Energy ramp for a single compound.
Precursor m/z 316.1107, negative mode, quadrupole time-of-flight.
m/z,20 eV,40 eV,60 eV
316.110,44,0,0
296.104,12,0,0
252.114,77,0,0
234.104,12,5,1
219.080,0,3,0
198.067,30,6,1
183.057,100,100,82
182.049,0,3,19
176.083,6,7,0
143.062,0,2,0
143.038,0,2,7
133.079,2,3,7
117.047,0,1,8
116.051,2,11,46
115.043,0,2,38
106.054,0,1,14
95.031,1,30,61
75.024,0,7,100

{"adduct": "[M-H]-", "formula": "C16H16FN3O3", "smiles": "O=C(O)c1cn[nH]c1C1CCCCN1C(=O)c1ccccc1F"}
